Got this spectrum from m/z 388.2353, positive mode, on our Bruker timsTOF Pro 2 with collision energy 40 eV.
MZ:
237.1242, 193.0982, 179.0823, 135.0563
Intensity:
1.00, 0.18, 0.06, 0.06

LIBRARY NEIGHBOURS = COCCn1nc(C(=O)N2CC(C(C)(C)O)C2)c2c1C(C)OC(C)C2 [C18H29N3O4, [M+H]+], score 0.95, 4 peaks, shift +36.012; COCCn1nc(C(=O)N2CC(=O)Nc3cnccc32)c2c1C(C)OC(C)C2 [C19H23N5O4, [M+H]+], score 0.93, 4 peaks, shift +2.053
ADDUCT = [M+H]+
FORMULA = C20H29N5O3
GROUPS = amide, methoxy, piperidine, pyrazole
SMILES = COCCn1nc(C(=O)N2CCC(c3cn[nH]c3)CC2)c2c1C(C)OC(C)C2
